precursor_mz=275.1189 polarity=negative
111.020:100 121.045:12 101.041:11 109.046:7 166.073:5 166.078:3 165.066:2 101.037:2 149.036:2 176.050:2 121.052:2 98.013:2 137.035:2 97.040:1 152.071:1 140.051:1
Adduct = [M-H]-
Neutral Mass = 276.1274
Candidate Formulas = C15H17FN2O2 (-4.5 ppm), C11H13FN8 (+5.3 ppm), C11H21N2O4P (+8.3 ppm), C12H18F2N2O3 (-8.6 ppm); 19 CHNOPSFCl formulas within 10 ppm
Formula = C15H17FN2O2
Fragments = 121.045 C8H6F-, 111.020 C4H3N2O2-, 109.046 C7H6F-
Smiles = C=CCCC1NC(=O)C(Cc2cccc(F)c2)NC1=O
Instrument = Bruker timsTOF Pro 2
Collision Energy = 40 eV
Ccs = 163.6
